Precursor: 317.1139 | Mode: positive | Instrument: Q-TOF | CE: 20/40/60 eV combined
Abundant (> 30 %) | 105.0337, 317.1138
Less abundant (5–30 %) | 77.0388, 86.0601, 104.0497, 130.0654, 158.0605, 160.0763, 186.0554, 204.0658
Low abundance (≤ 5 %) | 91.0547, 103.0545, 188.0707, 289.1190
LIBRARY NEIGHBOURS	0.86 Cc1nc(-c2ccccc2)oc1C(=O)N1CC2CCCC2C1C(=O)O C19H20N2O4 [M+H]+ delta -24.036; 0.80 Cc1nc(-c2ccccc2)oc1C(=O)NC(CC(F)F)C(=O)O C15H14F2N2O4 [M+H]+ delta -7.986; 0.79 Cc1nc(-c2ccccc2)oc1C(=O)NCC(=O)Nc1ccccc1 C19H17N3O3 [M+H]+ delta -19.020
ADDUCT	[M+H]+
CANDIDATE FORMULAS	C16H16N2O5 (+2.2 ppm), C7H15F3N8OS (+7.8 ppm), C9H16F4N6S (-8.6 ppm); 59 CHNOPSFCl formulas within 10 ppm
FORMULA	C16H16N2O5
SMILES	Cc1nc(-c2ccccc2)oc1C(=O)N1CCOCC1C(=O)O
